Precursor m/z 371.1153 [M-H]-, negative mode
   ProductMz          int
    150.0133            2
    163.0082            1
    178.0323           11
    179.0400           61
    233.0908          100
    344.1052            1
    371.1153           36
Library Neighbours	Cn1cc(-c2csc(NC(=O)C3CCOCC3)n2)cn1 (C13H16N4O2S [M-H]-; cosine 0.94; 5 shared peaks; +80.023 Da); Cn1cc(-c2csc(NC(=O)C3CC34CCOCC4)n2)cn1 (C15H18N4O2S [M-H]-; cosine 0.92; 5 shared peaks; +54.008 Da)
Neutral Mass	372.1232
Formula	C16H19F3N4OS
Smiles	Cn1cc(-c2csc(NC(=O)CC3CCC(C(F)(F)F)CC3)n2)cn1
Instrument	Bruker timsTOF Pro 2
Collision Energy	40 eV
Ccs	193.3
